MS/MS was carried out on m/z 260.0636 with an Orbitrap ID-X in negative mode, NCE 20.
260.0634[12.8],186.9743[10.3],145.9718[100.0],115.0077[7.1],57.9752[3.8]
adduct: [M-H]-
neutral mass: 261.0718
formula: C8H15N5OS2
fragments: 186.9743 C4H3N4OS2-; 145.9718 C2H2N4S2-; 115.0077 C2H3N4S-
smiles: CCN(CC)C(=O)CSc1n[nH]c(=S)n1N
